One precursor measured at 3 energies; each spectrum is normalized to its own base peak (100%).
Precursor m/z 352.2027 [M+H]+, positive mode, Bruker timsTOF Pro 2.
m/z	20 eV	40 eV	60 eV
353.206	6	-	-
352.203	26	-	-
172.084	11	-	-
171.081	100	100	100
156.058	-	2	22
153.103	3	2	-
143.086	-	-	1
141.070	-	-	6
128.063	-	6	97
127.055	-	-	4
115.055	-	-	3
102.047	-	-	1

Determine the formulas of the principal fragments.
171.081 C12H11O+, 128.063 C10H8+
Assigned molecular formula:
C21H25N3O2
Q: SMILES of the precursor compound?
COc1ccc2cc(CNCC3CCOC3c3nccn3C)ccc2c1
